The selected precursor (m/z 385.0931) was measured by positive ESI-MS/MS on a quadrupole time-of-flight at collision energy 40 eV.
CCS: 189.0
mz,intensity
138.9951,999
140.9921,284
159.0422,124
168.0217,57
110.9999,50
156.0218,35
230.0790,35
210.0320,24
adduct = [M+H]+
neutral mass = 384.0852
precursor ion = C18H17ClF3N2O2+
fragments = 230.0790 C11H11F3NO+, 159.0422 C8H6F3+, 138.9951 C7H4ClO+
formula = C18H16ClF3N2O2
rdbe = 10
groups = amide; benzene ring; trifluoromethyl; aryl chloride
smiles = O=C(CCNC(=O)c1ccccc1Cl)NCc1cccc(C(F)(F)F)c1
name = 3-[(2-chlorophenyl)formamido]-N-{[3-(trifluoromethyl)phenyl]methyl}propanamide
